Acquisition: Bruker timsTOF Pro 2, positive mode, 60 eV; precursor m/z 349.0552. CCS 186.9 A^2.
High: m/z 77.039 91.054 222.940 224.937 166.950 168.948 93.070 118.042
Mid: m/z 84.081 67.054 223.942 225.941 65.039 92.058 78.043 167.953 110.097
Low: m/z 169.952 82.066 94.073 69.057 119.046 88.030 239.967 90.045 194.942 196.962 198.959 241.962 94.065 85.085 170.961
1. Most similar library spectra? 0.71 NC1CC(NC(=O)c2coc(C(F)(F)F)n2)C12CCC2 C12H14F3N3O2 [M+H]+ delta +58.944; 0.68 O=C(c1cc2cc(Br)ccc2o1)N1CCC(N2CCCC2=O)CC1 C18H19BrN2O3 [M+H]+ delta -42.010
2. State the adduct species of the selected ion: [M+H]+
3. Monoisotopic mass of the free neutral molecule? 348.0473
4. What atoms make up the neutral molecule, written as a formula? C16H17BrN2O2
5. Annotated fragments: 222.940 C9H4BrO2+; 91.054 C7H7+; 77.039 C6H5+
6. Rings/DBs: 9
7. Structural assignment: O=C(NC1CC2CCC(C1)N2)c1cc2cc(Br)ccc2o1
